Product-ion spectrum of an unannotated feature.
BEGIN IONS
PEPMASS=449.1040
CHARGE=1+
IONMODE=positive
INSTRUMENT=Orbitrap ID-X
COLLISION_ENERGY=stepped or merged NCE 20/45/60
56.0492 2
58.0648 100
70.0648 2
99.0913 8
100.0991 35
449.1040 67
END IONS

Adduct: [M+H]+
Formula: C20H21ClN4O4S
Smiles: COc1ccc(-c2nnc(-c3cc(S(=O)(=O)N4CCN(C)CC4)ccc3Cl)o2)cc1
Name: 1-{4-CHLORO-3-[5-(4-METHOXYPHENYL)-1,3,4-OXADIAZOL-2-YL]BENZENESULFONYL}-4-METHYLPIPERAZINE
